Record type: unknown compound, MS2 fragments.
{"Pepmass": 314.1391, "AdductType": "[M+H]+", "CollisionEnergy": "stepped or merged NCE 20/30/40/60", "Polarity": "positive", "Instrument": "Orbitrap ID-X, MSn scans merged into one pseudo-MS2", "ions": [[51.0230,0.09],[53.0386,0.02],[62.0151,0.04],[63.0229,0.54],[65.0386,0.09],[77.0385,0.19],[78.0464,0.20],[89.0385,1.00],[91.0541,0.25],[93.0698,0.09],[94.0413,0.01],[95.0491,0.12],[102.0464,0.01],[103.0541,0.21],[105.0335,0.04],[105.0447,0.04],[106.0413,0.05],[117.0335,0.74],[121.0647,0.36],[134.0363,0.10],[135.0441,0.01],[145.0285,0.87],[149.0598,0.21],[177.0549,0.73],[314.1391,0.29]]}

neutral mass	313.1314
precursor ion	C18H20NO4+
fragments	177.0549 C10H9O3+, 145.0285 C9H5O2+, 117.0335 C8H5O+, 89.0385 C7H5+, 63.0229 C5H3+
diagnostic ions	177.0549 = feruloyl acylium, 91.0541 = benzyl/tropylium, 77.0385 = phenyl
formula	C18H19NO4
rdbe	10
class	Methoxyphenols
groups	amide; phenol; methoxy; benzene ring
smiles	COc1cc(C=CC(=O)NCCc2ccc(O)cc2)ccc1O
name	N-trans-Feruloyltyramine
reported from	Piper nigrum, Tinospora crispa, Capsicum annuum and 68 more
